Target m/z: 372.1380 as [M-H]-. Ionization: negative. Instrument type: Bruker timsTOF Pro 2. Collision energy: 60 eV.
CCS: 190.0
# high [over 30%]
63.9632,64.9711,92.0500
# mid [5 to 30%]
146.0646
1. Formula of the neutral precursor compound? C19H23N3O3S
2. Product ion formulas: 146.0646 C6H12NOS-; 92.0500 C6H6N-; 64.9711 HO2S-; 63.9632 O2S-
3. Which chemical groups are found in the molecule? amide; sulfonamide; benzene ring; pyridine; piperidine
4. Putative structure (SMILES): c1ccccc1C(=O)N1CCCC(S(=O)(=O)NCc2ccc(C)nc2)C1
